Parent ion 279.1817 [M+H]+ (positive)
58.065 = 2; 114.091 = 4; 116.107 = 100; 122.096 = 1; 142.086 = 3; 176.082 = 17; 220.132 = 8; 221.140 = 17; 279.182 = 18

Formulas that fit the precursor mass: C14H22N4O2 (+0.5 ppm), C14H30OS2 (+2.2 ppm), C11H23FN4O3 (-3.6 ppm); 4 CHNOPSFCl formulas within 5 ppm
Candidate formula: C14H22N4O2
SMILES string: CCN(Cc1cc(-c2cnn(C)c2C)no1)C(C)CO
MS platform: Orbitrap ID-X
Energy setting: NCE 20
